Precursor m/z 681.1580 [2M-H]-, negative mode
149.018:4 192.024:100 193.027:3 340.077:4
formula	C17H15N3O3S
fragments	192.024 C8H6N3OS-; 149.018 C7H5N2S-
smiles	O=C(NCC(C(=O)O)c1ccccc1)c1cc(-c2cccs2)[nH]n1
instrument	Bruker timsTOF Pro 2
collision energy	40 eV
ccs	261.0
